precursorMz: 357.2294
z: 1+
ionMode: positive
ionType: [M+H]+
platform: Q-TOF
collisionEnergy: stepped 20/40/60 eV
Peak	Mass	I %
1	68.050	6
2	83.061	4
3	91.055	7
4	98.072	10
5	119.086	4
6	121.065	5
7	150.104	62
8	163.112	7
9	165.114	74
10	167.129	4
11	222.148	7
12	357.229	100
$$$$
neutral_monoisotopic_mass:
356.2212
Precursor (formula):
C20H29N4O2+
What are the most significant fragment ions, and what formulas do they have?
165.114 C8H13N4+, 150.104 C8H12N3+, 98.072 C4H8N3+
Label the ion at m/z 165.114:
C8H13N4+
If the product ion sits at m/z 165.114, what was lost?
C12H16O2
Do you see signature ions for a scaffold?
91.055 = benzyl/tropylium
Molecular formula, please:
C20H28N4O2
Q: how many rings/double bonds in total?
9
Annotated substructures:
amide, benzene ring
Connectivity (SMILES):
CCc1nc2n(n1)CCCC2NC(=O)C(C)Oc1cccc(C(C)C)c1
